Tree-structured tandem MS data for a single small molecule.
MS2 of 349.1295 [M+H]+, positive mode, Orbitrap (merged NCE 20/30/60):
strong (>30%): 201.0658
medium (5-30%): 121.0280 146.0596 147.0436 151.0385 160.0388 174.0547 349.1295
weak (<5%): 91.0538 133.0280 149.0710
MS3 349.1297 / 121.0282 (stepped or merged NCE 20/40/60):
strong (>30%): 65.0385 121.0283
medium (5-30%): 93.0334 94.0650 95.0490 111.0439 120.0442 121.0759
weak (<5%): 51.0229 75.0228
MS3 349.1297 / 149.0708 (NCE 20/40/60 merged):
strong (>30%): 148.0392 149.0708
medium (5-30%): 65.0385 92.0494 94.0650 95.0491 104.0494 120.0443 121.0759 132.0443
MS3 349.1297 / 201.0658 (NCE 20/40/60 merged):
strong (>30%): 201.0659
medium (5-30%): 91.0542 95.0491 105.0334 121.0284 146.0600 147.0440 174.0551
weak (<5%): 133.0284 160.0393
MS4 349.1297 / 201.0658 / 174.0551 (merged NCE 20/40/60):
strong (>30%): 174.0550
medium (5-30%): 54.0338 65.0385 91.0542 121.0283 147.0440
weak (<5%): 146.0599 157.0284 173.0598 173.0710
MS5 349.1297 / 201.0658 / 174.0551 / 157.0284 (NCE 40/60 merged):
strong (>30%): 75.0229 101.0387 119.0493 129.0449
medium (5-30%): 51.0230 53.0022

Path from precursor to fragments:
C19H17N4O3+, minus C12H12N4O gives C7H5O2+
C19H17N4O3+, minus C11H8N2O2 gives C8H9N2O+
C19H17N4O3+, minus C8H8N2O gives C11H9N2O2+, minus CHN gives C10H8NO2+, minus H3N gives C10H5O2+
Formula: C19H16N4O3
Smiles: Cn1cc(Oc2ccccc2C(=O)Nc2ccc3c(c2)CC(=O)N3)cn1
